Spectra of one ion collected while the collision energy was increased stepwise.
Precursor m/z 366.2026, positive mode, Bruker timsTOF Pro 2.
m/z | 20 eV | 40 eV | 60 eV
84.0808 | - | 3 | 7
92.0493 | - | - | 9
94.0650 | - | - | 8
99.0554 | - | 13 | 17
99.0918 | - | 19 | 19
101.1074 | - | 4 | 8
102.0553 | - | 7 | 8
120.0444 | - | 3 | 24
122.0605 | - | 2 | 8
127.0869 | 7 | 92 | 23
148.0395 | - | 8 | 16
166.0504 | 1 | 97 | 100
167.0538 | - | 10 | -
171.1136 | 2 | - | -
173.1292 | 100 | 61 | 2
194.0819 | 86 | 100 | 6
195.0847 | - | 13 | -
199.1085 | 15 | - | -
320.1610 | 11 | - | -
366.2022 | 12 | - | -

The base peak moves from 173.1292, C8H17N2O2+, at the lowest energy to 166.0504, C8H8NO3+, at the highest.
Adduct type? [M+H]+
Write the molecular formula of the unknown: C18H27N3O5
Structure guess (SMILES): CCOC(=O)c1c(C)[nH]c(C(=O)N2CCCN(C(=O)OCC)CC2)c1C
